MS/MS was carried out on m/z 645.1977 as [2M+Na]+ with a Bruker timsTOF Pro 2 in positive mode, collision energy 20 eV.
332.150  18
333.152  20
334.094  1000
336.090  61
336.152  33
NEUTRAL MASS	311.1037
FORMULA	C14H18ClN3O3
